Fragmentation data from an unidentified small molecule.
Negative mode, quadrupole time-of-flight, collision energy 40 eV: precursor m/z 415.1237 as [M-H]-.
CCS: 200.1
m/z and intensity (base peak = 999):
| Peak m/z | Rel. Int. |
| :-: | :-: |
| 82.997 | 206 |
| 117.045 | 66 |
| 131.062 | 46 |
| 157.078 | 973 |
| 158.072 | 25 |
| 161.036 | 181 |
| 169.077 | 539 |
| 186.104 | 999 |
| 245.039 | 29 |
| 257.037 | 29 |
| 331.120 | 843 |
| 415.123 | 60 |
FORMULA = C23H20N4O2S
SMILES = O=C(Nc1ccc(C(=O)N2CCCC2c2nc3ccccc3[nH]2)cc1)c1cccs1
